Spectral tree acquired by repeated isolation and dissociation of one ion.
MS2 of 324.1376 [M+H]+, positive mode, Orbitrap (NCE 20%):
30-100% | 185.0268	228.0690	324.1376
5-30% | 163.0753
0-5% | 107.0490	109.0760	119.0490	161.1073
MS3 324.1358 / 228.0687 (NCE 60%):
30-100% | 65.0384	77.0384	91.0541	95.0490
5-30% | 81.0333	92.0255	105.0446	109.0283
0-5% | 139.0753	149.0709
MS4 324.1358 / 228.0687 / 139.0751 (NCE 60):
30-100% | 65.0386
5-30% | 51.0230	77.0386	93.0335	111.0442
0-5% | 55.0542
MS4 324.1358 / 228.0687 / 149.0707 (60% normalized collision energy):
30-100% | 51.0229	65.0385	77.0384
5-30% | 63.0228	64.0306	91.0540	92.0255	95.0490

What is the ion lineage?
C15H22N3O3S+, minus C5H8N2 gives C10H14NO3S+
Best-fit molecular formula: C15H21N3O3S
Canonical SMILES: CCOc1ccc(S(=O)(=O)N(C)Cc2cnn(C)c2C)cc1
